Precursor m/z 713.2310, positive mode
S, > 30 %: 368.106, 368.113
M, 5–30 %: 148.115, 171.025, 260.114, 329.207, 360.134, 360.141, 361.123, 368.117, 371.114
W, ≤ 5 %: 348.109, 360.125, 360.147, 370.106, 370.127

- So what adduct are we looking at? [2M+Na]+
- Give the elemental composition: C16H21F2NO3S
- 2D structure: CCC1(CC)CN(C(=O)c2ccc(OC(F)F)cc2)CCS1=O
- Instrument: Bruker timsTOF Pro 2
- Energy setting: 60 eV
- CCS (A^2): 260.6
